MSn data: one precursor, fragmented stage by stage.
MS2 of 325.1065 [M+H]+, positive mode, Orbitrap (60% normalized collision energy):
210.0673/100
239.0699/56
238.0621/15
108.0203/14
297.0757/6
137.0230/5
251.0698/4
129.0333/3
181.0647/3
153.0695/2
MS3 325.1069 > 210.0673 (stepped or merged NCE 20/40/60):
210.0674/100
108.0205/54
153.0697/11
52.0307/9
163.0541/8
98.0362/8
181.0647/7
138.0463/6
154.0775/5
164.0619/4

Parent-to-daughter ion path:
C19H17O5+ -(C5H7O3)-> C14H10O2+
1. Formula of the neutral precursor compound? C19H16O5
2. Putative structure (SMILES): CCOC(=O)COc1ccc2c(=O)cc(-c3ccccc3)oc2c1
3. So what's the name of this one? Efloxate
